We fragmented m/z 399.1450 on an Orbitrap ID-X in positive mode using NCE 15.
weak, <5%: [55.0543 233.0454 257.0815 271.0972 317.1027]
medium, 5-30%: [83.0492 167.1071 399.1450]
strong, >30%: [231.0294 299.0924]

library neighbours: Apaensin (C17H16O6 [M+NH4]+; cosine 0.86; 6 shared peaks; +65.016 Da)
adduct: [M+H-H2O]+
candidate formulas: C17H21N8O3P (+2.1 ppm), C22H24O8 (+2.8 ppm), C10H25ClF4N8OS (-3.3 ppm), C14H26ClF5N2O4 (-4.4 ppm), C13H26F6N4S2 (-4.9 ppm); 90 CHNOPSFCl formulas within 5 ppm
formula: C22H24O8
class: Furanocoumarins
groups: ester; alcohol; methoxy; benzene ring; furan
smiles: C(C)(C)(O)C(COc1c2occc2c(OC)c2ccc(=O)oc12)OC(=O)C(C)=CC
name: [3-Hydroxy-1-(4-methoxy-7-oxofuro[3,2-g]chromen-9-yl)oxy-3-methylbutan-2-yl] (E)-2-methylbut-2-enoate
